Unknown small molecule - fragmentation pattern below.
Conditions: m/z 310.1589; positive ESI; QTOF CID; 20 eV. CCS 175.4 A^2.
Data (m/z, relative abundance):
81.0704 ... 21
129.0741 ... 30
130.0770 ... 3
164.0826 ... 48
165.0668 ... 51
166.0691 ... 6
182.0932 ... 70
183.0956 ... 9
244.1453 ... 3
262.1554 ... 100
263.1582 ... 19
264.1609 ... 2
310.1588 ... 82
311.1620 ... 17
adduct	[M+H]+
neutral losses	CH4S (methanethiol) to 262.1554
formula	C15H23N3O2S
smiles	CSC1CCCC(NC(=O)c2c(C)c(C)nn(C)c2=O)C1
